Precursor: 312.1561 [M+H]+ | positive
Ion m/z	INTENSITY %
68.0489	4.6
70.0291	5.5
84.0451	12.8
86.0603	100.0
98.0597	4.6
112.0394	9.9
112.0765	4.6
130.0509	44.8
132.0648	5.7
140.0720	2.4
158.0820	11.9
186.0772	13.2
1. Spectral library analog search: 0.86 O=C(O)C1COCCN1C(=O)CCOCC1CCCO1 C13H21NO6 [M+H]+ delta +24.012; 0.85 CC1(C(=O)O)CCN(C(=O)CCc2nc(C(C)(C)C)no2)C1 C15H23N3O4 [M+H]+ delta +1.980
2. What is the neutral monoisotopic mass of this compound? 311.1481
3. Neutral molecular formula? C14H21N3O5
4. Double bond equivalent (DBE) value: 6
5. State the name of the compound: 4-[3-(3-tert-butyl-1,2,4-oxadiazol-5-yl)propanoyl]morpholine-2-carboxylic acid
6. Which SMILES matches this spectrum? CC(C)(C)c1noc(CCC(=O)N2CCOC(C(=O)O)C2)n1
7. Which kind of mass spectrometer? Bruker timsTOF Pro 2
8. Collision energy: 60 eV
9. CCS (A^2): 171.5
